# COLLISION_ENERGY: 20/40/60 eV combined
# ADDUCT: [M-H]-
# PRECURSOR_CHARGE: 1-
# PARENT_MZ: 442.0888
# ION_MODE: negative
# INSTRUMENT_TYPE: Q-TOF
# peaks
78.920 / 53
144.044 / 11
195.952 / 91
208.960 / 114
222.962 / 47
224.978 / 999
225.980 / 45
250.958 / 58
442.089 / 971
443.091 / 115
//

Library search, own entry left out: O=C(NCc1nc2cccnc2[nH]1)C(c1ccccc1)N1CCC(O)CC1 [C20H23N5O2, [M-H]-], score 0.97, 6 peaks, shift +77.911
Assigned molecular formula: C20H22BrN5O2
What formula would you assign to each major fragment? 250.958 C8H4BrN4O-; 224.978 C7H6BrN4-; 195.952 C6H3BrN3-
Canonical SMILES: O=C(NCc1nc2ncc(Br)cc2[nH]1)C(c1ccccc1)N1CCC(O)CC1
